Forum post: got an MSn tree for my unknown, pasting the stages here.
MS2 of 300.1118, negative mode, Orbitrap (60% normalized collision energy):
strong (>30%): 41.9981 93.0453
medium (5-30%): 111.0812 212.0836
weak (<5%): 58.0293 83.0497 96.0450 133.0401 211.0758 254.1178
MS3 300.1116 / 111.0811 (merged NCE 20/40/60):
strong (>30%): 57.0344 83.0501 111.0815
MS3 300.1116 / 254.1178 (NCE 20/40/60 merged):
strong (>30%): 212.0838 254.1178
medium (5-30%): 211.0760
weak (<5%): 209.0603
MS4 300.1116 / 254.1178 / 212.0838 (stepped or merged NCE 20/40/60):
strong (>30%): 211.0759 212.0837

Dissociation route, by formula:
C13H19ClN3O3-, minus C6H8ClN3O2 gives C7H11O-
C13H19ClN3O3-, minus NO2 gives C13H19ClN2O-, minus C2H4N gives C11H15ClNO-
ADDUCT	[M+Cl]-
FORMULA	C13H19N3O3
CLASS	Pyridines and derivatives
SMILES	C(CCCC(=O)Nc1cccnc1)CCC(=O)NO
NAME	pyroxamide
